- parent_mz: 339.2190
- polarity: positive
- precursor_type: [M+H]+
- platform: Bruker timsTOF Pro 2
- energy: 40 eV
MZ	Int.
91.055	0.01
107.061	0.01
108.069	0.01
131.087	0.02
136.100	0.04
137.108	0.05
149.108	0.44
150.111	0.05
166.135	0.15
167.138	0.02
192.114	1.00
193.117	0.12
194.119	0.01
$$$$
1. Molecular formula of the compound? C20H26N4O
2. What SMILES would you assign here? O=C(NCCc1cn2c(n1)CCCC2)NCC1CC1c1ccccc1
